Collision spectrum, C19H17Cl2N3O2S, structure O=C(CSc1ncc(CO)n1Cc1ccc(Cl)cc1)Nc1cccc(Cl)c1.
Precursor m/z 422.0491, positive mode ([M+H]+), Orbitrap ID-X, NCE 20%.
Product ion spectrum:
125.0152/37 (C7H6Cl+)
127.0323/13 (C5H7N2S+)
153.0116/18 (C6H5N2OS+)
171.0221/3 (C6H7N2O2S+)
265.0196/8 (C12H10ClN2OS+)
277.0198/3 (C13H10ClN2OS+)
280.0309/30 (C12H11ClN3OS+)
295.0304/40 (C13H12ClN2O2S+)
392.0381/8 (C18H16Cl2N3OS+)
404.0385/10 (C19H16Cl2N3OS+)
422.0488/100 (C19H18Cl2N3O2S+)
